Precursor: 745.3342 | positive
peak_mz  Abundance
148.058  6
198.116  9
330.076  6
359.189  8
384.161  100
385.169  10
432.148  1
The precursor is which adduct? [2M+Na]+
Proposed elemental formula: C20H27NO3S
Interpreted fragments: 384.161 C20H27NNaO3S+
Give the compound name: 1'-(1-methanesulfonylcyclopropanecarbonyl)-6,7,8,9-tetrahydrospiro[benzo[7]annulene-5,3'-piperidine]
What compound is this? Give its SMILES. CS(=O)(=O)C1(C(=O)N2CCCC3(CCCCc4ccccc43)C2)CC1
Which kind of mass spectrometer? Bruker timsTOF Pro 2
Collision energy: 60 eV
Collision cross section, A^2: 250.7
